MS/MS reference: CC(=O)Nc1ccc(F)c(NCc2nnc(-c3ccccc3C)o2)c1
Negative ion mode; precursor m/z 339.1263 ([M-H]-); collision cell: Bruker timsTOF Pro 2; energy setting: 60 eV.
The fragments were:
m/e | 90.0330 | 110.0406 | 132.0452 | 137.0521 | 151.0315 | 179.0563 | 179.0603 | 179.0643
RelativeIntensity | 3 | 6 | 3 | 84 | 100 | 3 | 7 | 13
ann | C6H4N- | C6H5FN- | C8H6NO- | C7H6FN2- | C7H4FN2O- | - | - | -
Ion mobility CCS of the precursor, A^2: 179.0
